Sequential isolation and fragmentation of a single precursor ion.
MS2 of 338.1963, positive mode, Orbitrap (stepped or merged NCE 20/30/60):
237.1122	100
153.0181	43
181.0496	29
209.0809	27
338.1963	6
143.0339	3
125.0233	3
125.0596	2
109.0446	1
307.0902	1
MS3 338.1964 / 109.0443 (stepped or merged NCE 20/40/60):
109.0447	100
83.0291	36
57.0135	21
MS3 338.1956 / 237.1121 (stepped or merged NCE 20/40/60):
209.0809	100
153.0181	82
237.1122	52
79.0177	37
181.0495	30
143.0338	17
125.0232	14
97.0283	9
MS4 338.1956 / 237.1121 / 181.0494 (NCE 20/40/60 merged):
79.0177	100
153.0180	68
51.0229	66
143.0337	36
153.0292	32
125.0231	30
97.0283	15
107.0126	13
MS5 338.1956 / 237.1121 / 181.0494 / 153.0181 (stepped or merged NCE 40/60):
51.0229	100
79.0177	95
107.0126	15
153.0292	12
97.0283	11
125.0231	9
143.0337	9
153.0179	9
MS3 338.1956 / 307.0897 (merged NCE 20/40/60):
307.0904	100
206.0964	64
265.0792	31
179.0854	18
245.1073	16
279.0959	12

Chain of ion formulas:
C18H28NO5+, minus C5H11NO gives C13H17O4+, minus C4H8 gives C9H9O4+, minus C2H4 gives C7H5O4+
Which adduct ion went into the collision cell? [M+H]+. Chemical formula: C18H27NO5. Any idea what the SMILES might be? CCOc1cc(C(=O)NCC2CCCO2)cc(OCC)c1OCC.
